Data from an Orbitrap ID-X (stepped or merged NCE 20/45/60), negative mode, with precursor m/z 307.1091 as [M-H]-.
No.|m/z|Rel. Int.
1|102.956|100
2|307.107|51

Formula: C18H16N2O3
Precursor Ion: C18H15N2O3-
